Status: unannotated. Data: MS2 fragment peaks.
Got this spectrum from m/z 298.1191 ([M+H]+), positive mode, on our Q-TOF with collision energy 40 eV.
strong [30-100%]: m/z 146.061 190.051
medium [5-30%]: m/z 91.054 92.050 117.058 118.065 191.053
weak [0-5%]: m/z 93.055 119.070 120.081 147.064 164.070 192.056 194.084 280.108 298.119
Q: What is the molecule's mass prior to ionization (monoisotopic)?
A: 297.1113
Q: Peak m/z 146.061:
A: C9H8NO+
Q: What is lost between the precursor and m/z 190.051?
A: C6H8N2
Q: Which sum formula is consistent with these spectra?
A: C16H15N3O3
Q: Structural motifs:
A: amide, carbamate, benzene ring, pyridine
Q: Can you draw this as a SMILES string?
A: O=C(NCc1cccnc1)c1ccc(N2CCOC2=O)cc1
